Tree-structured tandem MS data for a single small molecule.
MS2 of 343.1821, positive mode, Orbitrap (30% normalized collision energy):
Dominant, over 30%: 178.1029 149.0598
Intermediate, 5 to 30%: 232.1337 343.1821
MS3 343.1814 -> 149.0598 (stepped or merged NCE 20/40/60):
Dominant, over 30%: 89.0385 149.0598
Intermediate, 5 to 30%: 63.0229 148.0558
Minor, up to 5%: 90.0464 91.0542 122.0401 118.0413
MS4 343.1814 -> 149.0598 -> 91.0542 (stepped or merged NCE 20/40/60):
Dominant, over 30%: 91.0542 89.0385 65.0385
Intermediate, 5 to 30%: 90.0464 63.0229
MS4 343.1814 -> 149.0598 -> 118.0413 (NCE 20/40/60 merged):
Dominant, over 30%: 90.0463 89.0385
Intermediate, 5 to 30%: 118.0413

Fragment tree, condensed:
C20H24FN2O2+ -(C11H15FN2)-> C9H9O2+ -(C2H2O2)-> C7H7+
C20H24FN2O2+ -(C11H15FN2)-> C9H9O2+ -(CH3O)-> C8H6O+
- By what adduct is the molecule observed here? [M+H]+
- Molecular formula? C20H23FN2O2
- Give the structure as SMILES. COCc1ccc(C(=O)NC2CCCN(c3ccccc3F)C2)cc1
